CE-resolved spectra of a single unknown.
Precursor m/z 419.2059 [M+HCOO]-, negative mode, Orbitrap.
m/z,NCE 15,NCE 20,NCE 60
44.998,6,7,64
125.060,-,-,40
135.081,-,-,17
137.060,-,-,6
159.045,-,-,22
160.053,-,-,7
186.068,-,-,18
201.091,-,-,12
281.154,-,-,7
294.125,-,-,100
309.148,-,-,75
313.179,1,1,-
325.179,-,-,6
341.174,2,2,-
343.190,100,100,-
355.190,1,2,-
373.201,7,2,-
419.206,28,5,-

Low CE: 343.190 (C21H27O4-) most intense. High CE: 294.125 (C19H18O3-) most intense.
1. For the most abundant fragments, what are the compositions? 343.190 C21H27O4-, 309.148 C20H21O3-, 294.125 C19H18O3-, 201.091 C13H13O2-, 186.068 C12H10O2-, 159.045 C10H7O2-, 135.081 C9H11O-, 125.060 C7H9O2-
2. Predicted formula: C22H30O5
3. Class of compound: Hydroxysteroids
4. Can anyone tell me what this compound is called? methylprednisolone
5. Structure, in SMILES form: CC1CC2C(C(O)CC3(C)C2CCC3(O)C(=O)CO)C2(C)C=CC(=O)C=C12
